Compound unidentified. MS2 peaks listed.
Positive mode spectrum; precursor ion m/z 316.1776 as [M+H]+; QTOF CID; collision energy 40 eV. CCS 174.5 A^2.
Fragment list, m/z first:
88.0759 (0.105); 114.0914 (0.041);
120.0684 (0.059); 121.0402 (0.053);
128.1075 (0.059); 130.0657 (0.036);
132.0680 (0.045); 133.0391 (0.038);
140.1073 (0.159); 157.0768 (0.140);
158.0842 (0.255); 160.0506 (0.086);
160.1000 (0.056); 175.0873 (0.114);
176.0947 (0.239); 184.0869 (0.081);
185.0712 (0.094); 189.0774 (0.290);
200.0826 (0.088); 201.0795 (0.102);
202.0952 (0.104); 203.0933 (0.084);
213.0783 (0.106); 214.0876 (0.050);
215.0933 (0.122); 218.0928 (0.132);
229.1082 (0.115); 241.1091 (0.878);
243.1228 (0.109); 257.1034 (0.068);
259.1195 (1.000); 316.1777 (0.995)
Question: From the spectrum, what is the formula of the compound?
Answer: C16H21N5O2
Question: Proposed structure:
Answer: Cc1noc(-c2cccnc2N2CCC3OCCN(C)C3C2)n1
